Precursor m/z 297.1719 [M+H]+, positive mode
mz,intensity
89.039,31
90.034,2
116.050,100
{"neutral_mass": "296.1637", "formula": "C17H20N4O", "precursor_ion": "C17H21N4O+", "fragments": "116.050 C8H6N+", "smiles": "CCC(NC1CC(O)C1n1cccn1)c1ccc(C#N)cc1", "instrument": "Bruker timsTOF Pro 2", "collision_energy": "60 eV", "ccs": "173.6"}
